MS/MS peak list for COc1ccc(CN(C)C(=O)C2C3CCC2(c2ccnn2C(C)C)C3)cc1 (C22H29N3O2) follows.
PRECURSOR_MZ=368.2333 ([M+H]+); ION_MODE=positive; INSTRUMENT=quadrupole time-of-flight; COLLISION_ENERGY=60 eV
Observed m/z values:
121.0651 [1.00]
77.0392 [0.09]
91.0547 [0.08]
133.0767 [0.06]
78.0468 [0.05]
106.0417 [0.02]
